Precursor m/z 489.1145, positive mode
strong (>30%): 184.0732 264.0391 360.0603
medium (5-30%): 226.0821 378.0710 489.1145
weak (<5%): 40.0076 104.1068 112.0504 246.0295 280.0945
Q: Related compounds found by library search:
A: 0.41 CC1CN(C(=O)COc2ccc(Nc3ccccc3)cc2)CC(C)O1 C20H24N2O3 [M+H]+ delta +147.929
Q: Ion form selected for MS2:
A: [M]+
Q: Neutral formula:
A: C14H27N4O11P2+
Q: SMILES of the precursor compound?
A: C[N+](C)(C)CCOP(=O)(O)OP(=O)(O)OCC1OC(n2ccc(N)nc2=O)C(O)C1O
Q: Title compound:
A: CDP-choline
Q: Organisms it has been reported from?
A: Homo sapiens, Caenorhabditis elegans
Q: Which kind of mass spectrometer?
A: Orbitrap ID-X
Q: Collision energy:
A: NCE 20%
